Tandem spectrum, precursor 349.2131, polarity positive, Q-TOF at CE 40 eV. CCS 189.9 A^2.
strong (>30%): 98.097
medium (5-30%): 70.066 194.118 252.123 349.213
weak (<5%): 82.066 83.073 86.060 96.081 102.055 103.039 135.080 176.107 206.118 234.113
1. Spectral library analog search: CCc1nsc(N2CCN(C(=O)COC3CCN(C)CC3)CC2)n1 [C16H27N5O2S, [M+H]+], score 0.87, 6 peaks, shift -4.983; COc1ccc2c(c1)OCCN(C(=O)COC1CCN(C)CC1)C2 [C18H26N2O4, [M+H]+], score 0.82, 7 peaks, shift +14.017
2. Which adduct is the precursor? [M+H]+
3. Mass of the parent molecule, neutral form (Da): 348.2049
4. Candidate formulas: C22H27F3 (-1.9 ppm), C19H28N2O4 (+2.6 ppm), C16H30ClFN4O (-9.7 ppm); 31 CHNOPSFCl formulas within 10 ppm
5. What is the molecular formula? C19H28N2O4
6. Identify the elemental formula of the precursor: C19H29N2O4+
7. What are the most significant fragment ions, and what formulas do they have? 252.123 C13H18NO4+, 194.118 C11H16NO2+, 98.097 C6H12N+
8. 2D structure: COc1cccc(C2CN(C(=O)COC3CCN(C)CC3)CCO2)c1
9. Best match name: 1-[2-(3-methoxyphenyl)morpholin-4-yl]-2-[(1-methylpiperidin-4-yl)oxy]ethan-1-one
